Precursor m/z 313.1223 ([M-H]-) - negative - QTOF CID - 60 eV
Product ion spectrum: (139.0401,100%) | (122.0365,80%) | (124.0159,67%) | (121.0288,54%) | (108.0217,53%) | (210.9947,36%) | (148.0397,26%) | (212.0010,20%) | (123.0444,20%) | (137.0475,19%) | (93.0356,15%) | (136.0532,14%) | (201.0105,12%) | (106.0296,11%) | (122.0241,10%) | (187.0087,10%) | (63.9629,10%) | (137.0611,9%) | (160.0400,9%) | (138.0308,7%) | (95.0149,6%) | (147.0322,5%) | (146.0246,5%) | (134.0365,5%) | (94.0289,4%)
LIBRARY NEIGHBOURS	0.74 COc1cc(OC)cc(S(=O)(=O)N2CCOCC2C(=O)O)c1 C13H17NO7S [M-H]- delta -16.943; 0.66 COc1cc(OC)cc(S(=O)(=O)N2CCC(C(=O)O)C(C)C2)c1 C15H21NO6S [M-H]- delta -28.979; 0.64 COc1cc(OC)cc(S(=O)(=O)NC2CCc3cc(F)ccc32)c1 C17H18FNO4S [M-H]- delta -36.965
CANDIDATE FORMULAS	C14H22N2O4S (-1.4 ppm), C12H16F2N6O2 (-2.2 ppm), C14H19FN2O5 (+5.7 ppm); 48 CHNOPSFCl formulas within 10 ppm
FORMULA	C14H22N2O4S
PRECURSOR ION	C14H21N2O4S-
GROUPS	methoxy; secondary amine; sulfonamide; benzene ring; piperidine
NAME	3,5-dimethoxy-N-(2-methylpiperidin-3-yl)benzene-1-sulfonamide
SMILES	COc1cc(OC)cc(S(=O)(=O)NC2CCCNC2C)c1
